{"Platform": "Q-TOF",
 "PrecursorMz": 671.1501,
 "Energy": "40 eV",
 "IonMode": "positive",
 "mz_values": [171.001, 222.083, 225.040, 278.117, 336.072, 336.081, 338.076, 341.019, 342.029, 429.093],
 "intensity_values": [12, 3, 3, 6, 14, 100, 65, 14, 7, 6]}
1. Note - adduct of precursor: [2M+H]+
2. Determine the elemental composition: C17H15ClFNO3
3. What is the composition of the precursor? C34H31Cl2F2N2O6+
4. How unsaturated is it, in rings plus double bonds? 10
5. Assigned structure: COc1ccc(C(=O)N2CC(C)Oc3cc(F)ccc32)cc1Cl
